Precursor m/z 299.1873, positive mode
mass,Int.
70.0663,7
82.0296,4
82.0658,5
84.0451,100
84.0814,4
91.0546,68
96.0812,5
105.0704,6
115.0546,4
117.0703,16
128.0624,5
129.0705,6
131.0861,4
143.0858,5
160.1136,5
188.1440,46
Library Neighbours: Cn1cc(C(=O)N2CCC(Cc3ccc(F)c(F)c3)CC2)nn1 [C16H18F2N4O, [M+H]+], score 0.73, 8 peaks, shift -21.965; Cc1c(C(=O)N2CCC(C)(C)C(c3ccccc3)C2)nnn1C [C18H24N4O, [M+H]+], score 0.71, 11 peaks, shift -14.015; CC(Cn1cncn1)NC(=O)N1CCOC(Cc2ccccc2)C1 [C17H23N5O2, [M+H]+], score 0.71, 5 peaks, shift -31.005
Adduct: [M+H]+
Formula: C17H22N4O
Fragments: 188.1440 C13H18N+, 129.0705 C10H9+, 117.0703 C9H9+, 105.0704 C8H9+, 91.0546 C7H7+, 84.0451 C4H6NO+, 82.0658 C5H8N+, 70.0663 C4H8N+
Smiles: C1CN(C(=O)c2cn(C)nn2)CCC1CCc1ccccc1
Instrument: Bruker timsTOF Pro 2
Collision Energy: 40 eV
Ccs: 175.8
